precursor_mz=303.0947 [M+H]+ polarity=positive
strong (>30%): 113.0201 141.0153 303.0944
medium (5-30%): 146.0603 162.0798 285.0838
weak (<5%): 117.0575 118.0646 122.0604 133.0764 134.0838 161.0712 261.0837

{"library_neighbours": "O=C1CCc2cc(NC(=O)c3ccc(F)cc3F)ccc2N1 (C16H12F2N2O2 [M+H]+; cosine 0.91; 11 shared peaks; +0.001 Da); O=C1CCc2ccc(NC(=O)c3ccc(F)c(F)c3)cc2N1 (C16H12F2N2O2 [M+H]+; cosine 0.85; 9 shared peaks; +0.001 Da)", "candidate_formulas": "C18H16ClFO (+0.2 ppm), C16H12F2N2O2 (+2.4 ppm), C10H15ClN6O3 (-6.6 ppm), C9H9F3N8O (+7.6 ppm); 52 CHNOPSFCl formulas within 10 ppm", "formula": "C16H12F2N2O2", "smiles": "c1(F)cc(F)cc(C(=O)Nc2ccc3c(c2)CCC(=O)N3)c1", "instrument": "Bruker timsTOF Pro 2", "collision_energy": "stepped 20/40/60 eV", "ccs": "177.2"}
